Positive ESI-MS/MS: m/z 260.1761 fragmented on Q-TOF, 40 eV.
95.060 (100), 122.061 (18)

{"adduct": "[M+H]+", "neutral_mass": "259.1685", "candidate_formulas": "C15H21N3O (+1.4 ppm), C12H22FN3O2 (-3.0 ppm), C10H21F4N3 (+6.4 ppm); 6 CHNOPSFCl formulas within 10 ppm", "formula": "C15H21N3O", "precursor_ion": "C15H22N3O+", "name": "3-(butan-2-yloxy)-N-[(1-methyl-1H-pyrazol-4-yl)methyl]aniline", "smiles": "CCC(C)Oc1cccc(NCc2cnn(C)c2)c1"}
